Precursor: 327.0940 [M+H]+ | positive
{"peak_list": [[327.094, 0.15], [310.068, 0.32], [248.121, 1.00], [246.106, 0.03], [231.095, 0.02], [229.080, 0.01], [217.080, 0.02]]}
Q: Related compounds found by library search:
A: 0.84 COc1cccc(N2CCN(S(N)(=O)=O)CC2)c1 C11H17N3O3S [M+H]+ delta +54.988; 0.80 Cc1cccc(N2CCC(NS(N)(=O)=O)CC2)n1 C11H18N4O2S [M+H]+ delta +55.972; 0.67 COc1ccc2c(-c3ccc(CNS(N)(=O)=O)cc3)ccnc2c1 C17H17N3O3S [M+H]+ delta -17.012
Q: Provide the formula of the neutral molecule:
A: C13H18N4O2S2
Q: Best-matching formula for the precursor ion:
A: C13H19N4O2S2+
Q: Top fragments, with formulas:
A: 310.068 C13H16N3O2S2+, 248.121 C13H18N3S+
Q: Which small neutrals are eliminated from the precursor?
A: H3N (ammonia) to 310.068
Q: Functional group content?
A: sulfonamide, benzene ring, piperidine, thiazole
Q: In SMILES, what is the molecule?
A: NS(=O)(=O)NCC1CCCN(c2nc3ccccc3s2)C1
Q: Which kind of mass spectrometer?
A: Orbitrap ID-X
Q: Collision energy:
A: 20% (normalized)
